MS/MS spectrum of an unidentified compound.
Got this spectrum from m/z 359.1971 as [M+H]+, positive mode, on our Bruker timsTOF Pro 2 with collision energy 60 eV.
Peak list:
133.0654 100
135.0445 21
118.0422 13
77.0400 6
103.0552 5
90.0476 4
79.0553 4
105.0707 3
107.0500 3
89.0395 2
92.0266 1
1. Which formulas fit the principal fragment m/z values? 90.0476 C7H6+, 79.0553 C6H7+, 77.0400 C6H5+
2. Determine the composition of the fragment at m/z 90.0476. C7H6+
3. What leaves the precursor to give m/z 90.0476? C13H21N2O4
4. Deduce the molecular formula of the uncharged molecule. C20H26N2O4
5. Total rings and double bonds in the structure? 9
6. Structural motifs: methoxy, tertiary amine, benzene ring
7. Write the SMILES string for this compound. COc1ccc(-c2cnc(CN3CCOCC4(CCOCC4)C3)o2)cc1
